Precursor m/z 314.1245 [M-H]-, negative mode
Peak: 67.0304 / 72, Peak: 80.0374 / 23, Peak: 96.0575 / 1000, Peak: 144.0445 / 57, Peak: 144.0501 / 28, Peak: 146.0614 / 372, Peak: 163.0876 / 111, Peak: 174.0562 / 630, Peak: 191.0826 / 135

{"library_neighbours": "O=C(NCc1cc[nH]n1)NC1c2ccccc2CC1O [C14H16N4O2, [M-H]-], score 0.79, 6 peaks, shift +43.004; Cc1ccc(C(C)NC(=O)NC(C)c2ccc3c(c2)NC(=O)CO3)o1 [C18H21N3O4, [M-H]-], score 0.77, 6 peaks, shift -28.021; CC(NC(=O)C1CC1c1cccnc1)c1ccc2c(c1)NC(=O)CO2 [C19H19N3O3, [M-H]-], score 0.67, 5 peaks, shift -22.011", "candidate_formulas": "C13H19F2N5S (-3.6 ppm), C11H22FNO8 (-3.7 ppm), C15H17N5O3 (-4.3 ppm); 36 CHNOPSFCl formulas within 10 ppm", "formula": "C15H17N5O3", "smiles": "CC(NC(=O)NCc1cc[nH]n1)c1ccc2c(c1)NC(=O)CO2", "instrument": "Bruker timsTOF Pro 2", "collision_energy": "40 eV", "ccs": "170.6"}
